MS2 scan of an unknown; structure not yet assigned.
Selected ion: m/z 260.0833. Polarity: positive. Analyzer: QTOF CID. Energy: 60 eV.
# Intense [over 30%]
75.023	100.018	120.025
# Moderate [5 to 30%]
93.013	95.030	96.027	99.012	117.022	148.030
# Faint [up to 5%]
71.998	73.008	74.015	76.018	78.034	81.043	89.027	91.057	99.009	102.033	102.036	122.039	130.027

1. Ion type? [M+H]+
2. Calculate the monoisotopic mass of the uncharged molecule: 259.0757
3. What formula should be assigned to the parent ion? C13H11FN3O2+
4. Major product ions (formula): 120.025 C7H3FN+, 100.018 C7H2N+, 75.023 C6H3+
5. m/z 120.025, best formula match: C7H3FN+
6. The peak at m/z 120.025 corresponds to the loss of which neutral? C6H8N2O2
7. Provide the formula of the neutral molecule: C13H10FN3O2
8. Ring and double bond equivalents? 10
9. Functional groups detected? nitrile; benzene ring; aryl fluoride
10. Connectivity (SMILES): N#Cc1ccc(OCc2nc(C3CC3)no2)c(F)c1
